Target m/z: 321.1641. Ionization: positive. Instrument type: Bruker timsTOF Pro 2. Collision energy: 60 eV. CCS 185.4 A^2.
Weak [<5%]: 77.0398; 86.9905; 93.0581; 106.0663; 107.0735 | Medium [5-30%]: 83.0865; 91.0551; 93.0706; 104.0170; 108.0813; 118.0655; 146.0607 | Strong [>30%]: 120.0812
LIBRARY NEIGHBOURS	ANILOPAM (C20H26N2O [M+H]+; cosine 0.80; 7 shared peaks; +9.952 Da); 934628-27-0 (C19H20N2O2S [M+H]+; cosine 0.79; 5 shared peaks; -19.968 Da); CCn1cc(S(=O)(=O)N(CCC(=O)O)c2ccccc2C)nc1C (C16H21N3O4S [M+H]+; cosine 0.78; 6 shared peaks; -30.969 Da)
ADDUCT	[M+H]+
FORMULA	C17H24N2O2S
FRAGMENTS	120.0812 C8H10N+, 104.0170 C3H6NOS+, 91.0551 C7H7+
DIAGNOSTIC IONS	77.0398 = phenyl
RDBE	7
SMILES	Cc1ccc(NC(=O)CSCC(=O)NC2CCCC2C)cc1
